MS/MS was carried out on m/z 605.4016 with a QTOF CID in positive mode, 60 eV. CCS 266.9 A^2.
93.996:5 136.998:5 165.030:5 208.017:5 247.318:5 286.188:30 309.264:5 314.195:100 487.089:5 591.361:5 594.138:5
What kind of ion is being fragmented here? [2M+Na]+. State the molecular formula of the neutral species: C15H25N5O. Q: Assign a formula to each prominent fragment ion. 314.195 C15H25N5NaO+. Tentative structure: CC(C)(C)c1nc(Cn2cc(C(N)C(C)(C)C)nn2)co1.
